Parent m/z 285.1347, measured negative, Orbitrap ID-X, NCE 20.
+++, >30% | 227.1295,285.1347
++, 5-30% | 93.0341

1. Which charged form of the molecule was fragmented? [M-H]-
2. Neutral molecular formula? C15H18N4O2
3. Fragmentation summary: 227.1295 C13H15N4-, 93.0341 C6H5O-
4. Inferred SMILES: Cc1nc2n(n1)CC(NC(=O)COc1ccccc1)CC2
